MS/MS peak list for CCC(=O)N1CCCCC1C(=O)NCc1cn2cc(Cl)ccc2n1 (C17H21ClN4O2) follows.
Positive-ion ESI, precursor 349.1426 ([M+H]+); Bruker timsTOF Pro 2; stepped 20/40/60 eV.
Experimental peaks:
STRONG (above 30% of base peak): 84.082 [C5H10N+] / 140.107 [C8H14NO+] / 168.102 [C9H14NO2+]
MEDIUM (5-30%): 349.144 [C17H22ClN4O2+]
WEAK (below 5%): 165.022 [C8H6ClN2+] / 331.133 [C17H20ClN4O+]
Ion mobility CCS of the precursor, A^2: 179.9
